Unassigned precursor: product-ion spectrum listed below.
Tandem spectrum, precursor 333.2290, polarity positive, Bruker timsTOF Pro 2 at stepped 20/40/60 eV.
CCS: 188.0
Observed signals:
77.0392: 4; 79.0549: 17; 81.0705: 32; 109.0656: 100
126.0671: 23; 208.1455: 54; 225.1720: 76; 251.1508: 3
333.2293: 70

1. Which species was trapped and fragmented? [M+H]+
2. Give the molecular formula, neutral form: C18H28N4O2
3. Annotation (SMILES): Cn1nc(CC2CCCCC2NC(=O)C=C2CCCC2)n(C)c1=O
